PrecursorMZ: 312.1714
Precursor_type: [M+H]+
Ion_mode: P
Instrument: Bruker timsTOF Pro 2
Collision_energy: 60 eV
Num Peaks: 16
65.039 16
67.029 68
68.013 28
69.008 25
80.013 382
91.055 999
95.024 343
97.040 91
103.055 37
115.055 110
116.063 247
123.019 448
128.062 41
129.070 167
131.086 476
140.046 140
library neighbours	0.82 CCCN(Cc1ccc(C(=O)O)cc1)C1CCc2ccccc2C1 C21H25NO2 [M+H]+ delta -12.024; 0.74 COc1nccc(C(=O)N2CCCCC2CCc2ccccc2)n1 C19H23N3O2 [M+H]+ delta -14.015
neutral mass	311.1634
formula	C18H21N3O2
precursor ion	C18H22N3O2+
fragments	131.086 C10H11+; 123.019 C5H3N2O2+; 95.024 C4H3N2O+; 91.055 C7H7+; 80.013 C4H2NO+
rdbe	10
groups	amide; benzene ring
smiles	CCCn1nc(C(=O)NC2CCCc3ccccc32)ccc1=O
